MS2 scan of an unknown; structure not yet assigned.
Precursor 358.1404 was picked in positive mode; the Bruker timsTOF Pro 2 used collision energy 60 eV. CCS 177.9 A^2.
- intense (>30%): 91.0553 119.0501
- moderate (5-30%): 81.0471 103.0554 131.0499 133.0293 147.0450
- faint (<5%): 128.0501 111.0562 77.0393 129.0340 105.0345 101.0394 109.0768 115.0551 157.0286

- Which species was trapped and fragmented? [M+H]+
- Which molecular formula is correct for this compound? C18H19N3O5
- What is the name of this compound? 3-{3-[(3-ethyl-1,2,4-oxadiazol-5-yl)methoxy]azetidine-1-carbonyl}-3,4-dihydro-1H-2-benzopyran-1-one
- Elucidated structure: O1C(=O)c2ccccc2CC1C(=O)N1CC(OCc2nc(CC)no2)C1
